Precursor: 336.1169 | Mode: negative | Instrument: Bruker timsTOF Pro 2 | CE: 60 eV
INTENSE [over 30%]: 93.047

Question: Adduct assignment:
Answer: [M-H]-
Question: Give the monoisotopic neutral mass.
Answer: 337.1238
Question: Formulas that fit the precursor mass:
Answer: C16H17F2N3O3 (+1.1 ppm), C19H19N3OS (-2.1 ppm), C11H18ClF2N7O (+3.7 ppm), C13H24ClN3O3S (+4.4 ppm), C12H23ClF3NO4 (-7.7 ppm); 61 CHNOPSFCl formulas within 10 ppm
Question: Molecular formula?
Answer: C16H17F2N3O3
Question: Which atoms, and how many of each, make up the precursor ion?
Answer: C16H16F2N3O3-
Question: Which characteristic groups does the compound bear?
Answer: methoxy; urea; benzene ring; pyridine
Question: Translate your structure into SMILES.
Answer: COc1ccc(CCNC(=O)Nc2ccncc2)cc1OC(F)F
